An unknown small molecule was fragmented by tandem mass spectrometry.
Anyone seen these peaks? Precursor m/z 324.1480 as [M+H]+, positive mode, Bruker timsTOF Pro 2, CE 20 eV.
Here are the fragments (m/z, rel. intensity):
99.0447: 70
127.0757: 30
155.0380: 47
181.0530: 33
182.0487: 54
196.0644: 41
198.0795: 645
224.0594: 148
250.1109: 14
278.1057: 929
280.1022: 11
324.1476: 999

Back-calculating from [M+H]+, 324.1480 - 1.0073 yields a neutral mass of 323.1407 Da.
Accurate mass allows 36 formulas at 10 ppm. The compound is C16H22ClN3O2 (+2.1 ppm, 7 rings plus double bonds).
Given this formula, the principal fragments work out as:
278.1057 C14H17ClN3O+, loss of ethanol (C2H6O)
224.0594 C10H11ClN3O+, loss of C6H12O
198.0795 C9H13ClN3+, loss of C7H10O2
196.0644 C9H11ClN3+, loss of C7H12O2
182.0487 C8H9ClN3+, loss of C8H14O2
181.0530 C9H10ClN2+, loss of C7H13NO2
155.0380 C7H8ClN2+, loss of C9H15NO2
99.0447 C5H7O2+, loss of C11H16ClN3
Substructures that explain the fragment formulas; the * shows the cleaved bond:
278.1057 *C1CC(C(=O)N2CCN(c3ncccc3Cl)CC2)C1
224.0594 *C(=O)N1CCN(c2ncccc2Cl)CC1
198.0795 *N1CCN(c2ncccc2Cl)CC1
196.0644 *N1CCN(c2ncccc2Cl)CC1
This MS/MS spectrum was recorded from CCOC1CC(C(=O)N2CCN(c3ncccc3Cl)CC2)C1, which has the formula C16H22ClN3O2.
